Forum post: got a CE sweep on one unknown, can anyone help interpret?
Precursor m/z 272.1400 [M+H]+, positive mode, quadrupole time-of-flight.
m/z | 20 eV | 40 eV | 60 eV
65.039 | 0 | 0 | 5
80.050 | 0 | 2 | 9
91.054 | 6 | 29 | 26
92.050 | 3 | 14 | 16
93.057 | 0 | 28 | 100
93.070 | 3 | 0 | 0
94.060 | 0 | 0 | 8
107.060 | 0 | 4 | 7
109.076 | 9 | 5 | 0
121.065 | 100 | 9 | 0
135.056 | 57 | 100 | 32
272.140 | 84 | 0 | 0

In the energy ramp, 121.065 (C8H9O+) starts as the base peak and 93.057 (C6H7N+) ends as it.
1. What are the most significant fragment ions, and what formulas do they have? 135.056 C7H7N2O+; 121.065 C8H9O+; 93.057 C6H7N+; 92.050 C6H6N+; 91.054 C7H7+
2. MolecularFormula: C15H17N3O2
3. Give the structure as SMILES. COc1ccccc1CNC(=O)NCc1cccnc1
4. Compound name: 3-[(2-methoxyphenyl)methyl]-1-[(pyridin-3-yl)methyl]urea
